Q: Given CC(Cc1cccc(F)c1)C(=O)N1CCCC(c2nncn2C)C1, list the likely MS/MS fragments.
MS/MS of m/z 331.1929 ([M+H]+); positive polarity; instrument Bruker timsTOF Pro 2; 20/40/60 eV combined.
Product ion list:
strong (>30%): 109.0451 [C7H6F+] 138.1030 [C7H12N3+] 167.1296 [C8H15N4+] 331.1938 [C18H24FN4O+]
medium (5-30%): 97.0638 [C6H9O+] 98.0715 [C4H8N3+] 110.0716 [C5H8N3+] 150.1030 [C8H12N3+] 313.1826 [C18H22FN4+]
weak (<5%): 83.0294 96.0559 [C4H6N3+] 137.0764 [C9H10F+]
CCS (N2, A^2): 168.2
